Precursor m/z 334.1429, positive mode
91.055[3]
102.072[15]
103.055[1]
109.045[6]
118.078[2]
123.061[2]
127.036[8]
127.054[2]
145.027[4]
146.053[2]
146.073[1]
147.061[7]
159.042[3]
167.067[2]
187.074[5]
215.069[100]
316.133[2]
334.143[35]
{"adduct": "[M+H]+", "formula": "C16H19F4NO2", "fragments": "147.061 C10H8F+; 102.072 C5H9FN+", "smiles": "CC(C)(c1ccc(C(=O)N2CC(F)CC2CO)cc1)C(F)(F)F", "name": "[(2S,4S)-4-fluoro-1-[4-(1,1,1-trifluoro-2-methylpropan-2-yl)benzoyl]pyrrolidin-2-yl]methanol", "instrument": "Bruker timsTOF Pro 2", "collision_energy": "stepped 20/40/60 eV", "ccs": "175.4"}
